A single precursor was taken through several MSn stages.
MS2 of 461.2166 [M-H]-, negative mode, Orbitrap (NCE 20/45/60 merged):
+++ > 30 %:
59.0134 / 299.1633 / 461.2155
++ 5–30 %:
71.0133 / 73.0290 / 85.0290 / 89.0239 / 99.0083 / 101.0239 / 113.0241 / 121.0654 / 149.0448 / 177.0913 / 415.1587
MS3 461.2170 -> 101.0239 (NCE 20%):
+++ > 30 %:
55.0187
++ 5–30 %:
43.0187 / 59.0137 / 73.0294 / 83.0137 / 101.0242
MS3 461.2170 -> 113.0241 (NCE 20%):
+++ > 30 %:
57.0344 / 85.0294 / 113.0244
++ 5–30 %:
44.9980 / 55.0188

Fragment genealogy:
C25H33O8- -(C21H28O5)-> C4H5O3-
C25H33O8- -(C20H28O5)-> C5H5O3-
{"formula": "C25H34O8", "class": "Linear diarylheptanoids", "np_class": "Shikimates and Phenylpropanoids; Diarylheptanoids", "smiles": "OCC1OC(OC(CCCCc2ccc(O)cc2)CCc2ccc(O)cc2)C(O)C(O)C1O", "name": "(2r,3r,4s,5s,6r)-2-[1,7-bis(4-hydroxyphenyl)heptan-3-yloxy]-6-(hydroxymethyl)oxane-3,4,5-triol"}
